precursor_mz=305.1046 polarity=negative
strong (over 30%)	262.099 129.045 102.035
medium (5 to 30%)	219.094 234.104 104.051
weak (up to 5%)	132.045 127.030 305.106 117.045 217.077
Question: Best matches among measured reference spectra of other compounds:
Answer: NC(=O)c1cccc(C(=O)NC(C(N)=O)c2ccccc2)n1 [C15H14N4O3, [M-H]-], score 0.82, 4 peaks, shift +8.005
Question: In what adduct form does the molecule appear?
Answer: [M-H]-
Question: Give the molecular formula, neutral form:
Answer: C17H14N4O2
Question: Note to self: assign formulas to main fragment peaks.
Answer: 262.099 C16H12N3O-, 234.104 C15H12N3-, 129.045 C8H5N2-, 104.051 C7H6N-, 102.035 C7H4N-
Question: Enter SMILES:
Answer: c1(C(=O)NC(C(N)=O)c2ccccc2)cnc2ccccc2n1
Question: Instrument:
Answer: Bruker timsTOF Pro 2
Question: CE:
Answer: stepped 20/40/60 eV
Question: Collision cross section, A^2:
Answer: 176.6
